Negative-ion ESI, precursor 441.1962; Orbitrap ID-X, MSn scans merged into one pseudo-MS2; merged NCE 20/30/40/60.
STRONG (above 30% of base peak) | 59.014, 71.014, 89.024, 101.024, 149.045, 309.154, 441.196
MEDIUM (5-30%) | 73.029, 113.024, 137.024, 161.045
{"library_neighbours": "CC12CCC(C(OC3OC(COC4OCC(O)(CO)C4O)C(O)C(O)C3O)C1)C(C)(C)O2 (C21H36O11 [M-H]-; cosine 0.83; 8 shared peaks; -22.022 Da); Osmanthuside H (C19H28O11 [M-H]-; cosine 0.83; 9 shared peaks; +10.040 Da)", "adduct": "[M-H]-", "formula": "C18H34O12", "precursor_ion": "C18H33O12-", "fragments": "309.154 C13H25O8-; 149.045 C5H9O5-; 137.024 C7H5O3-; 101.024 C4H5O3-; 89.024 C3H5O3-; 73.029 C3H5O2-; 71.014 C3H3O2-; 59.014 C2H3O2-", "rdbe": "2", "class": "Fatty Acyls / Fatty acyl glycosides", "groups": "alcohol, glycoside", "smiles": "CC(C)C(O)(CO)CCOC1OC(COC2OCC(O)(CO)C2O)C(O)C(O)C1O"}
